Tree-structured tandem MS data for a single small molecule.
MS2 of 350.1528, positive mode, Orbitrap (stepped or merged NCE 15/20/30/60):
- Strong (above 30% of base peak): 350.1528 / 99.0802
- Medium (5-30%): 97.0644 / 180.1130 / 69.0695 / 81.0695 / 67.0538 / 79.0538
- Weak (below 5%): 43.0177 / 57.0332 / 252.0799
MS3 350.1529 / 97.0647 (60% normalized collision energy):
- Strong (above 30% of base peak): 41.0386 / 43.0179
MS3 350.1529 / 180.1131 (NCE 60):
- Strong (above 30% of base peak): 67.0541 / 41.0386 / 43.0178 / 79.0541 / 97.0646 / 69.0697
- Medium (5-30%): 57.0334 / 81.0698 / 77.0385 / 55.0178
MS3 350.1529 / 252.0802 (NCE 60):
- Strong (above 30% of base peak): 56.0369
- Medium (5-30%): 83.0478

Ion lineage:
C17H24N3O3S+, minus C11H15N3O2S gives C6H9O+
C17H24N3O3S+, minus C8H10O2S gives C9H14N3O+
C17H24N3O3S+, minus C6H10O gives C11H14N3O2S+
What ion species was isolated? [M+H]+. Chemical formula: C17H23N3O3S. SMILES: Cc1ccc(C)c(S(=O)(=O)Nc2cnn(CC3CCOCC3)c2)c1.
